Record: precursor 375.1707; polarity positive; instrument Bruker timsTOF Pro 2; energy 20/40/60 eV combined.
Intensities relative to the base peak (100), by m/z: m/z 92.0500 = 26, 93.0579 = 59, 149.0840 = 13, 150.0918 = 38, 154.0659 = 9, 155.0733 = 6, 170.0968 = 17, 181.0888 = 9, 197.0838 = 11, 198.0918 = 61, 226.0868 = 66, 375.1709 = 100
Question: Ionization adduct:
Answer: [M+H]+
Question: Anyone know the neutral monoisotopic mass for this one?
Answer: 374.1630
Question: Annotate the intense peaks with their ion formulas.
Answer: 226.0868 C14H12NO2+; 198.0918 C13H12NO+; 150.0918 C9H12NO+; 93.0579 C6H7N+; 92.0500 C6H6N+
Question: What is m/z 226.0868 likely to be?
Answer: C14H12NO2+
Question: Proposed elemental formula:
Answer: C23H22N2O3
Question: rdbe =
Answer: 14
Question: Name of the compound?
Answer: 1-(7-methyl-3,4-dihydro-2H-1,4-benzoxazin-4-yl)-2-{3-[(pyridin-3-yl)methoxy]phenyl}ethan-1-one
Question: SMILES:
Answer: Cc1ccc2c(c1)OCCN2C(=O)Cc1cccc(OCc2cccnc2)c1
